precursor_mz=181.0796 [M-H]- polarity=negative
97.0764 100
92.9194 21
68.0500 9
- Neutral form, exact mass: 182.0867
- Formula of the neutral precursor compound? C6H12F2N2O2
- Assigned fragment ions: 97.0764 C5H9N2-, 68.0500 C4H6N-
- For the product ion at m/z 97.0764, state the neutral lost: CH2F2O2
- Give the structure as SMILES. NCCCC(N)(C(=O)O)C(F)F
- Substance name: Eflornithine
- MS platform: Orbitrap ID-X
- Which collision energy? 30% (normalized)
